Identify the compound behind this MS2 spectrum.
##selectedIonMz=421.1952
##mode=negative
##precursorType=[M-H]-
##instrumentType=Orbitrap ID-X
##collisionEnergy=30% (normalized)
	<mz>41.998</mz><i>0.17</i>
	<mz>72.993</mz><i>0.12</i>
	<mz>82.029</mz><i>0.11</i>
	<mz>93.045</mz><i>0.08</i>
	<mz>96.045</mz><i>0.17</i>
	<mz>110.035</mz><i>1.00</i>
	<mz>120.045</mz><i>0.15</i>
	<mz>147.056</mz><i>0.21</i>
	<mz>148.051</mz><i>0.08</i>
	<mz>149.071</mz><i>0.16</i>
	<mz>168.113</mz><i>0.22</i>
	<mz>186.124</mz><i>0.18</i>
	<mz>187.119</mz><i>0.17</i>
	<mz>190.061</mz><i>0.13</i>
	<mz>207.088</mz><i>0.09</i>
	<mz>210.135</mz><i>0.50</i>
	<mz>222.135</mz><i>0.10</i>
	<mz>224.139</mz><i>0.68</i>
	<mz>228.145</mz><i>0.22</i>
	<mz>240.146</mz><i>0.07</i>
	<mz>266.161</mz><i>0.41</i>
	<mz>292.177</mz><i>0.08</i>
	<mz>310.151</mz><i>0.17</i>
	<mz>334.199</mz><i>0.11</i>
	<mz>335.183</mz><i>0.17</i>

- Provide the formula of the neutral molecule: C17H26N8O5
- Annotated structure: CN(CCC(N)CC(=O)NC1C=CC(n2ccc(N)nc2=O)OC1C(=O)O)C(=N)N
- State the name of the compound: Blasticidin S
- Typical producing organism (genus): Streptomyces
